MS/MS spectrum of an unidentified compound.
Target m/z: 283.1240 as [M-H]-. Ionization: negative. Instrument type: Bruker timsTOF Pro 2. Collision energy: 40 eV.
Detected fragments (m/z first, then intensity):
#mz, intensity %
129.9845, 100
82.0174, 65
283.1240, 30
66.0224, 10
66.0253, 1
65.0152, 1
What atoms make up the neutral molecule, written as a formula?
C12H20N4O2S
Write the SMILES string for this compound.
CC1CN2CCCCC2CN1S(=O)(=O)c1ncc[nH]1
